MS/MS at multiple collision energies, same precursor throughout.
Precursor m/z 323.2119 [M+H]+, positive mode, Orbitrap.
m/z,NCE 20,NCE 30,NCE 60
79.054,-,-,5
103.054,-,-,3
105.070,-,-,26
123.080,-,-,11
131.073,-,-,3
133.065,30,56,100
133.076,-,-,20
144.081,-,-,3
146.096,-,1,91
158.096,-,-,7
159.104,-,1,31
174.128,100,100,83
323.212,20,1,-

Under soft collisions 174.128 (C12H16N+) leads; under hard collisions 133.065 (C9H9O+) leads.
Question: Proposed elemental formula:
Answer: C21H26N2O
Question: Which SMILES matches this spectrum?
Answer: Cc1ccc(C(=O)NCCc2ccc3c(c2)CCCN3C)cc1C
